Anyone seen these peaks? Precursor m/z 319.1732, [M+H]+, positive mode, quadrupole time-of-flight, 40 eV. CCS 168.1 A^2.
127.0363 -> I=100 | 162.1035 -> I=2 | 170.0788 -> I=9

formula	C17H20F2N4
fragments	170.0788 C9H10F2N+; 127.0363 C7H5F2+
rdbe	9
groups	tertiary amine; benzene ring; aryl fluoride
smiles	C1CC1c1nnc(CN(C)Cc2ccc(F)c(F)c2)n1C1CC1
name	[(4,5-dicyclopropyl-4H-1,2,4-triazol-3-yl)methyl][(3,4-difluorophenyl)methyl]methylamine
